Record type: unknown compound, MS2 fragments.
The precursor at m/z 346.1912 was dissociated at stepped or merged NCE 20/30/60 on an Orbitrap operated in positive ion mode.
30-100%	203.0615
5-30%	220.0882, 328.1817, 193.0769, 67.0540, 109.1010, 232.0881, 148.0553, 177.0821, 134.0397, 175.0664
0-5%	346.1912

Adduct [M+H]+ -> M = 346.1912 - 1.0073 = 345.1839 Da
At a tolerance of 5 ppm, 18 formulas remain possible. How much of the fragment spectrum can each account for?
C14H27N5O3S +1.3 ppm, 90%
C19H24FN3O2 -3.9 ppm, 100%
C10H26F2N7O2P -4.2 ppm, 92%
Result: C19H24FN3O2 explains the most MS/MS signal at -3.9 ppm, RDBE 9.
Here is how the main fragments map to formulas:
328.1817 C19H23FN3O+, loss of water (H2O)
232.0881 C12H11FN3O+, loss of C7H14O
220.0882 C11H11FN3O+, loss of C8H14O
203.0615 C11H8FN2O+, loss of C8H17NO
177.0821 C10H10FN2+, loss of C9H15NO2
148.0553 C9H7FN+, loss of C10H18N2O2
134.0397 C8H5FN+, loss of C11H20N2O2
109.1010 C8H13+, loss of C11H12FN3O2
67.0540 C5H7+, loss of C14H18FN3O2
Matched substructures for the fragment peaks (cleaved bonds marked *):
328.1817 *C1CCCCC1(C)CNC(=O)c1cc(-c2cnn(C)c2)ccc1F
232.0881 *CNC(=O)c1cc(-c2cnn(C)c2)ccc1F
220.0882 *NC(=O)c1cc(-c2cnn(C)c2)ccc1F
203.0615 *C(=O)c1cc(-c2cnn(C)c2)ccc1F
We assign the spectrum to 2-fluoro-N-[(2-hydroxy-1-methylcyclohexyl)methyl]-5-(1-methyl-1H-pyrazol-4-yl)benzamide, formula C19H24FN3O2, SMILES c1nn(C)cc1-c1ccc(F)c(C(=O)NCC2(C)CCCCC2O)c1.
